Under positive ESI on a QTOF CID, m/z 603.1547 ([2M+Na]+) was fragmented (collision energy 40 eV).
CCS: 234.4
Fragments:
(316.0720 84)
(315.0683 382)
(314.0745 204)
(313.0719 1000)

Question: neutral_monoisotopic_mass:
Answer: 290.0822
Question: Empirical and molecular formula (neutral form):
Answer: C15H15ClN2O2
Question: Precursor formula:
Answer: C30H30Cl2N4NaO4+
